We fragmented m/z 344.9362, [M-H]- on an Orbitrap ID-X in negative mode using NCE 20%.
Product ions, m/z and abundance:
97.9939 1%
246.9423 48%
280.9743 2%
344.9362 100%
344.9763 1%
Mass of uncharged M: 345.9445
Formula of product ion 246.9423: C8H8BrO2S-
Q: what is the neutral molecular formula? C11H11BrN2O2S2
Best-matching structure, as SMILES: Cc1cc(S(=O)(=O)Nc2nccs2)c(C)cc1Br
Title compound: 4-bromo-2,5-dimethyl-N-(1,3-thiazol-2-yl)benzenesulfonamide
